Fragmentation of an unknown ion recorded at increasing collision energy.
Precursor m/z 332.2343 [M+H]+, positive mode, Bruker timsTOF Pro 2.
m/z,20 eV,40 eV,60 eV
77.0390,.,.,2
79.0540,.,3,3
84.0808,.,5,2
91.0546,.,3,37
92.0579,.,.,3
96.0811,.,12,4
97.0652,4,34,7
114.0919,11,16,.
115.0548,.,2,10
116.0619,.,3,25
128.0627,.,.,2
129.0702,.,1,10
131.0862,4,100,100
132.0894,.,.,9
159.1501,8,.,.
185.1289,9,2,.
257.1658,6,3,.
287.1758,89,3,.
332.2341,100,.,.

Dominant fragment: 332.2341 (C19H30N3O2+) at low energy, 131.0862 (C10H11+) at high energy.
{"formula": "C19H29N3O2", "smiles": "CN(C)C1(CNC(=O)NCc2ccc3c(c2)CCC3)CCOCC1"}
